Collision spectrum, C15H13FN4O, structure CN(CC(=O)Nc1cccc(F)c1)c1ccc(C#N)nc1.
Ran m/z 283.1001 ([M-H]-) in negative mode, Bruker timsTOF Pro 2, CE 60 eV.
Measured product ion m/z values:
{90.0337, 10}
{103.0294, 100}
{104.0370, 6}
{110.0400, 23}
{116.0231, 5}
{117.0334, 4}
{117.0455, 3}
{129.0329, 4}
{130.0408, 7}
{132.0565, 7}
{157.0283, 18}
Collision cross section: 177.6
